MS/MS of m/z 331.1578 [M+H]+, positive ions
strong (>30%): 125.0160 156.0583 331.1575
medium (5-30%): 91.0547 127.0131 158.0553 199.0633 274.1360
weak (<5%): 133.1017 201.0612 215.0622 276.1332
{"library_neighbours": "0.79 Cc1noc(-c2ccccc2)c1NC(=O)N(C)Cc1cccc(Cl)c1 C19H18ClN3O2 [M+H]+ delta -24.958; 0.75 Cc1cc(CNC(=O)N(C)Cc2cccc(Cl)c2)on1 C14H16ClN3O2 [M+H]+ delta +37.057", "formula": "C19H23ClN2O", "fragments": "199.0633 C9H12ClN2O+; 156.0583 C8H11ClN+; 125.0160 C7H6Cl+; 91.0547 C7H7+", "groups": "urea, benzene ring, aryl chloride", "smiles": "CC(CCc1ccccc1)NC(=O)N(C)Cc1ccc(Cl)cc1", "instrument": "Bruker timsTOF Pro 2", "collision_energy": "20 eV", "ccs": "177.6"}
